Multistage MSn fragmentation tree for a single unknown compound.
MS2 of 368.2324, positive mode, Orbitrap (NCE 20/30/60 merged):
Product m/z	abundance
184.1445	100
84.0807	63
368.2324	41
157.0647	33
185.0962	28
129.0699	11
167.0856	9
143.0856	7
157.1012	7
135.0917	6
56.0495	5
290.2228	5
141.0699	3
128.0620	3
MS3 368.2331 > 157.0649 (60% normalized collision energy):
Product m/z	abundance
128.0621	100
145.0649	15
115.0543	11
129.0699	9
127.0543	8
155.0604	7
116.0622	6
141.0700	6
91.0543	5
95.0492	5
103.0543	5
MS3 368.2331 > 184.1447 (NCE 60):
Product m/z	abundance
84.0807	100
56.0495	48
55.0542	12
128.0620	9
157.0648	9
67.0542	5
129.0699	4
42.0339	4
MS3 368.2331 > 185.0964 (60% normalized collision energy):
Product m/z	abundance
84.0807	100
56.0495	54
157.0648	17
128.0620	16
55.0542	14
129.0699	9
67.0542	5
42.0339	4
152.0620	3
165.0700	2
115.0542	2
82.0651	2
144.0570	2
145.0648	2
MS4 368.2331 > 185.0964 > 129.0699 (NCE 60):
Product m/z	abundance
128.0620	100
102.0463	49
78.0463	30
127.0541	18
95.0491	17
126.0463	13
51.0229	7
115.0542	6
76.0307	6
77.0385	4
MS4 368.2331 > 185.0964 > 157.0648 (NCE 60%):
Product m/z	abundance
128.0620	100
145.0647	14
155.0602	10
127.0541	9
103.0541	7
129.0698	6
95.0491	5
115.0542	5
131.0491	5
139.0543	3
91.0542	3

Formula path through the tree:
C22H30N3O2+ -(C11H21N3O)-> C11H9O+
C22H30N3O2+ -(C13H12O)-> C9H18N3O+
C22H30N3O2+ -(C9H17N3O)-> C13H13O+ -(C3H4O)-> C10H9+
C22H30N3O2+ -(C9H17N3O)-> C13H13O+ -(C2H4)-> C11H9O+
1. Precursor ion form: [M+H]+
2. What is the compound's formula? C22H29N3O2
3. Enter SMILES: O=C(C1CC12CCCc1ccccc12)N1CCCC(N2CCNCC2=O)C1
